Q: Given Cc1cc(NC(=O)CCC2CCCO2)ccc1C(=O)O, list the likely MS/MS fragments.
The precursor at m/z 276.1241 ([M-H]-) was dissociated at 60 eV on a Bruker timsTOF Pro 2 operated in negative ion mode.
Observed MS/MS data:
#1 [106.066,999] (C7H8N-)
#2 [107.049,79] (C7H7O-)
#3 [104.051,76] (C7H6N-)
